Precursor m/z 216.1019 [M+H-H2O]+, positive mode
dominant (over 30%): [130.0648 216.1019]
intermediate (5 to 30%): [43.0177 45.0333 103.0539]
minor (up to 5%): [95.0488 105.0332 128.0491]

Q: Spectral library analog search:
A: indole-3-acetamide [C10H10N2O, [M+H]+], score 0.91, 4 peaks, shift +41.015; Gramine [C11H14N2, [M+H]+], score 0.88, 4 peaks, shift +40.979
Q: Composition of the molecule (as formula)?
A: C13H15NO3
Q: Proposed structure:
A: O=C(O)C1CCCN(C(=O)c2ccccc2)C1
Q: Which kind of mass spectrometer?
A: Orbitrap ID-X
Q: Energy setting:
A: merged NCE 15/20/30/60
